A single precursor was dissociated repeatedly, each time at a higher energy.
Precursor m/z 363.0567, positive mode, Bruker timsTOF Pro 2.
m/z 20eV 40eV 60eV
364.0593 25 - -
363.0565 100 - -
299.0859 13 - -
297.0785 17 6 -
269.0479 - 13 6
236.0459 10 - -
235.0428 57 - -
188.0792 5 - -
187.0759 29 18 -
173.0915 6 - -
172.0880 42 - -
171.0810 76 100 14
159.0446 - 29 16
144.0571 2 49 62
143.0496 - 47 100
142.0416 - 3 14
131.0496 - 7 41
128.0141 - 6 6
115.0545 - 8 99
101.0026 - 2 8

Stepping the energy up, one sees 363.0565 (C17H16ClN2O3S+) lose its lead to 143.0496 (C10H7O+).
1. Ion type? [M+H]+
2. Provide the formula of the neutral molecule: C17H15ClN2O3S
3. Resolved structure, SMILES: CCOc1ccc2cc(S(=O)(=O)Nc3ccc(Cl)cn3)ccc2c1
4. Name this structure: N-(5-chloropyridin-2-yl)-6-ethoxynaphthalene-2-sulfonamide
